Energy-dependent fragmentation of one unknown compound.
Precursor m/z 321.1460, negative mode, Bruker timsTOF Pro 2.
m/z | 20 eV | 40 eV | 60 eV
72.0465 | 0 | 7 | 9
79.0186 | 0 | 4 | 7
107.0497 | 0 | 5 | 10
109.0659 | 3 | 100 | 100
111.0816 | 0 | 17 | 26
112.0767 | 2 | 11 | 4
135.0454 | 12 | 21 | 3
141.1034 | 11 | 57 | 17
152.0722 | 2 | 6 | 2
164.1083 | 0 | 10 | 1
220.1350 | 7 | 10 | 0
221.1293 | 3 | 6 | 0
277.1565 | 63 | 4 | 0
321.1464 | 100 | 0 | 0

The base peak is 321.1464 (C16H21N2O5-) when the collision energy is low and 109.0659 (C7H9O-) when it is high.
Question: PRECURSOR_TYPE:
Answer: [M-H]-
Question: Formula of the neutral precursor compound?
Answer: C16H22N2O5
Question: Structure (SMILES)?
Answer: CCc1oc(C(=O)N2CC(C(=O)NC)CCC2C(=O)O)cc1C
